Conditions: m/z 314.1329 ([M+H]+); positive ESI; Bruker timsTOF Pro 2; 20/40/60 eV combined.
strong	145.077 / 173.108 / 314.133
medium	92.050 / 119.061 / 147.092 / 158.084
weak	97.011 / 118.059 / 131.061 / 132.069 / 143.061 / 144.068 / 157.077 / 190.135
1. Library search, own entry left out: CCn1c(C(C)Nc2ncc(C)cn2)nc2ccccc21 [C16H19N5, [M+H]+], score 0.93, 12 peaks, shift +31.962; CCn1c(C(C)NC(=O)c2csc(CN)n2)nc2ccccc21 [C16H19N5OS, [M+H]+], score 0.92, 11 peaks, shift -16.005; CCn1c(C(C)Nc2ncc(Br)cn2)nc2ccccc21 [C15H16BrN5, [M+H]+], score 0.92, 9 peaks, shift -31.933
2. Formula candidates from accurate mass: C17H19N3OS (+2.4 ppm), C11H21F2N3O3S (-4.9 ppm), C12H25FNO3PS (-6.6 ppm), C10H24N3O4PS (+9.9 ppm); 37 CHNOPSFCl formulas within 10 ppm
3. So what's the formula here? C17H19N3OS
4. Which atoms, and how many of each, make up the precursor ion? C17H20N3OS+
5. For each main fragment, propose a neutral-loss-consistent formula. 173.108 C11H13N2+; 158.084 C10H10N2+; 147.092 C9H11N2+; 145.077 C9H9N2+; 119.061 C7H7N2+
6. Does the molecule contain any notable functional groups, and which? amide; benzene ring; thiophene; imidazole
7. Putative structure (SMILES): CCn1c(C(C)NC(=O)Cc2cccs2)nc2ccccc21
